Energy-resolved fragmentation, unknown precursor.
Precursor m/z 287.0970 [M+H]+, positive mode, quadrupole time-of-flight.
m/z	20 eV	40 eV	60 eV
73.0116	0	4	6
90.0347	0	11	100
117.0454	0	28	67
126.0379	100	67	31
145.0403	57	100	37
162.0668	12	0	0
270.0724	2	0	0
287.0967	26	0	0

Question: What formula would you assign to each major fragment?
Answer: 162.0668 C8H8N3O+, 145.0403 C8H5N2O+, 126.0379 C6H8NS+, 117.0454 C7H5N2+
Question: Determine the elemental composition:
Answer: C14H14N4OS
Question: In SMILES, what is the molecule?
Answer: Cc1csc(C(C)NC(=O)c2cccc3cn[nH]c23)n1
Question: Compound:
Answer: N-[1-(4-methyl-1,3-thiazol-2-yl)ethyl]-1H-indazole-7-carboxamide
